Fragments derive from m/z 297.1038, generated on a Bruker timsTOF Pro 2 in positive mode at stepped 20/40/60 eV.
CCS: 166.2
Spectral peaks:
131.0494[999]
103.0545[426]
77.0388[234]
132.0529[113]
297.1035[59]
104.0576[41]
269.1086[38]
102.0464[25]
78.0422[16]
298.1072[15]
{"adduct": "[M+H]+", "formula": "C17H13FN2O2", "smiles": "C=Cc1ccc(C(=O)N2CC(=O)Nc3c(F)cccc32)cc1"}
